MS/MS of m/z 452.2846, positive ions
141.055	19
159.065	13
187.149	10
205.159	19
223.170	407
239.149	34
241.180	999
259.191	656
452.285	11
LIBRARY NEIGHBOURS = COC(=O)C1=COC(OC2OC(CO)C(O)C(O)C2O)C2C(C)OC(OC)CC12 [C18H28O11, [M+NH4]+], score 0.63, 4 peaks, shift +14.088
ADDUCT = [M+NH4]+
FORMULA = C21H38O9
PRECURSOR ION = C21H42NO9+
GROUPS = carboxylic acid, ketone, alcohol, methoxy, glycoside
SMILES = C(=O)(O)CCCCCC(CCCCCC(C)=O)OC1OC(COC)C(O)C(O)C1O
INSTRUMENT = Orbitrap ID-X
COLLISION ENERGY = NCE 15%
